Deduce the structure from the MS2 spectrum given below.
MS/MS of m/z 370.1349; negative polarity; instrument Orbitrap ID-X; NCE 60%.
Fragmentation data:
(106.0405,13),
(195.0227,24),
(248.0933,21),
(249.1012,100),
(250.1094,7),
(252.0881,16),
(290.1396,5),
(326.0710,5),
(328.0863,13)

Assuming [M-H]-, subtracting the adduct gives 370.1349 + 1.0073 = 371.1422 Da for the neutral.
There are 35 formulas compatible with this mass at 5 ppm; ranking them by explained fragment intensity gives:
C16H15F2N9 +0.9 ppm, 98%
C18H21N5O2S +1.6 ppm, 98%
C16H23FN3O4P +3.1 ppm, 92%
Equally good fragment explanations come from C18H21N5O2S and C16H15F2N9. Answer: C18H21N5O2S, with +1.6 ppm error and RDBE 11.
Subformula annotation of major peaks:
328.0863 C15H14N5O2S-, loss of propene (C3H6)
326.0710 C15H12N5O2S-, loss of C3H8
250.1094 C14H12N5-, loss of C4H8O2S
248.0933 C14H10N5-, loss of C4H10O2S
These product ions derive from Cc1ncc(-c2ccnc(Nc3ccc(S(C)(=O)=O)cc3)n2)n1C(C)C, molecular formula C18H21N5O2S.
Which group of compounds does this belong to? Benzenesulfonyl compounds
